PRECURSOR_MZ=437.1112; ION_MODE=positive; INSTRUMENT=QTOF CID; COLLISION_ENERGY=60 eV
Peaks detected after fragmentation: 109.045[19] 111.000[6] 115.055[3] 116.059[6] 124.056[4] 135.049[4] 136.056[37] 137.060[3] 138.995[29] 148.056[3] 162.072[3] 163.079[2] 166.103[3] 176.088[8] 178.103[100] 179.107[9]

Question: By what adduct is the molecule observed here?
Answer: [M+H]+
Question: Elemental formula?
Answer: C21H22ClFN2O3S
Question: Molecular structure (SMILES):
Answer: O=C(NCc1c(F)cccc1N1CCCC1)C1(S(=O)(=O)c2ccc(Cl)cc2)CC1
